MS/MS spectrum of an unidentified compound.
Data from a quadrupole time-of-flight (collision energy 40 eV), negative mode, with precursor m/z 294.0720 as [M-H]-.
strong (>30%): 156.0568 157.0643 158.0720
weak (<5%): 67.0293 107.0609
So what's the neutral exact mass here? 295.0791
Identify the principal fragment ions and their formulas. 158.0720 C9H8N3-; 156.0568 C9H6N3-; 67.0293 C3H3N2-
Molecular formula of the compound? C13H14FN3O2S
What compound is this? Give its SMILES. O=S(=O)(CC1(F)CC1)Nc1cccc(-n2ccnc2)c1
